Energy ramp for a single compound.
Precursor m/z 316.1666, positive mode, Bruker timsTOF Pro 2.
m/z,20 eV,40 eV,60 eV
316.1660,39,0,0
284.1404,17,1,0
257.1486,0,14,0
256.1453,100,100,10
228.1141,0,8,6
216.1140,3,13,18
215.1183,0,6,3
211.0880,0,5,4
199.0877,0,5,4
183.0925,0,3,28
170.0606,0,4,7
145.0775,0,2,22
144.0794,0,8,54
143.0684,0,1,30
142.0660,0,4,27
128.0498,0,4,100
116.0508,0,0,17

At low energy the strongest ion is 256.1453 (C15H18N3O+), but at high energy 128.0498 (C9H6N+) outgrows it.
Adduct: [M+H]+
Fragments: 284.1404 C16H18N3O2+; 256.1453 C15H18N3O+; 216.1140 C12H14N3O+; 183.0925 C12H11N2+; 145.0775 C9H9N2+; 128.0498 C9H6N+
Formula: C17H21N3O3
Smiles: CCNC(=O)c1cc(NC(=O)C(C)(C)OC)nc2ccccc12
